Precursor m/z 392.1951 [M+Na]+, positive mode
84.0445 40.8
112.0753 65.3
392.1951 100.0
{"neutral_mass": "369.2052", "candidate_formulas": "C14H33ClN5O2P (-0.4 ppm), C13H29ClFN7O2 (+0.9 ppm), C21H27N3O3 (+1.7 ppm), C15H28N7O2P (+4.5 ppm); 23 CHNOPSFCl formulas within 5 ppm", "formula": "C21H27N3O3", "fragments": "112.0753 C6H10NO+; 84.0445 C4H6NO+", "smiles": "CC(NC(=O)C1CCC1)C(=O)N1CCOCC1Cc1c[nH]c2ccccc12", "instrument": "Orbitrap ID-X", "collision_energy": "merged NCE 20/45/60"}
